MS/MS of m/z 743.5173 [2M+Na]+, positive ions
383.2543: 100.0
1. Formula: C19H32N6O
2. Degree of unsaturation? 7
3. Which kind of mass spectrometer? Bruker timsTOF Pro 2
4. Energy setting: 40 eV
5. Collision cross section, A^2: 277.3
